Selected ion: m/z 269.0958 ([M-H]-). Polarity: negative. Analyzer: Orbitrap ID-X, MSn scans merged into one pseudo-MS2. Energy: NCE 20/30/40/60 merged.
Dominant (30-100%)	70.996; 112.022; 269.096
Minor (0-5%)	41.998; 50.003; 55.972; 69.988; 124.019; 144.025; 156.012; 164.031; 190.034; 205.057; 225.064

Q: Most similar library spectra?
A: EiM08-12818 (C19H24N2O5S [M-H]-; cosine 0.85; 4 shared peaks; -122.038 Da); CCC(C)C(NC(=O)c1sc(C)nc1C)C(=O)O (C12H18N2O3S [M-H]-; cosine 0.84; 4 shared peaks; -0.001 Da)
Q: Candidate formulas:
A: C13H11FN6 (+0.6 ppm), C11H20ClFO4 (-1.3 ppm), C12H18N2O3S (-2.7 ppm), C12H21ClF2S (+3.8 ppm); 13 CHNOPSFCl formulas within 5 ppm
Q: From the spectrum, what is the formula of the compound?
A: C12H18N2O3S
Q: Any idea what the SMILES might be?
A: Cc1nc(C)c(C(=O)NC(C)(C(=O)O)C(C)C)s1
